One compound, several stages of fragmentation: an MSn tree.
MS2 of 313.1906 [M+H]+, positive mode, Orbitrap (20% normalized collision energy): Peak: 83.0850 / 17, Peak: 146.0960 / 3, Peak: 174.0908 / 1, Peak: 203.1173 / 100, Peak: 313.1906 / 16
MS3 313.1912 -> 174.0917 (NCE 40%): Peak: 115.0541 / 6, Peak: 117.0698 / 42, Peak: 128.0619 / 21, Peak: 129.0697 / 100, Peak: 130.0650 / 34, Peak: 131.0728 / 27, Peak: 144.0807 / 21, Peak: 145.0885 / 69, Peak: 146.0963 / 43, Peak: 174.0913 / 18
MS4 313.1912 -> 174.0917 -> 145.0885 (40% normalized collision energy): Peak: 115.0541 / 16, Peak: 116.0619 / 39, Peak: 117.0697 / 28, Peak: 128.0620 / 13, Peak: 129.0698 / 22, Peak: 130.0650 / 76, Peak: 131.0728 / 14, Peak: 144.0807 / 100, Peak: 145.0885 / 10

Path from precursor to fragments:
C19H25N2O2+ -(C8H13NO)-> C11H12NO+ -(CHO)-> C10H11N+
{"formula": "C19H24N2O2", "name": "Praziquantel", "smiles": "O=C(C1CCCCC1)N1CC(=O)N2CCc3ccccc3C2C1"}
